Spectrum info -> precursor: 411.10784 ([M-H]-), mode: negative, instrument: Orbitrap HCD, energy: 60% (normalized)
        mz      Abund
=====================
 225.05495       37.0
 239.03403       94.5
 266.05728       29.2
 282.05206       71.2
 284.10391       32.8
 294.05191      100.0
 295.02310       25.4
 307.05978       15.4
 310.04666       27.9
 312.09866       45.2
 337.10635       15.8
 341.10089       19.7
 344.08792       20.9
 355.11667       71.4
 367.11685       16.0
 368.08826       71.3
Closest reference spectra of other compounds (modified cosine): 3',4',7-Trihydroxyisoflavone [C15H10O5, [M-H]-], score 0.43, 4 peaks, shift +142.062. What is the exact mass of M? 412.1158. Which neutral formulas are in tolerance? C17H21ClN4O6 (+0.4 ppm), C17H25N4O2PS2 (-1.3 ppm), C22H20O8 (-1.7 ppm), C11H25FN2O11S (-2.9 ppm); 112 CHNOPSFCl formulas within 5 ppm. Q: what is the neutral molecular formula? C22H20O8. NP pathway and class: Polyketides / Xanthones. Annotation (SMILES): c12c(O)ccc(CCC(C)(C)O)c1oc1cc3c(c(O)c1c2=O)C1(O)C=COC1O3. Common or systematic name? Austocystin D.
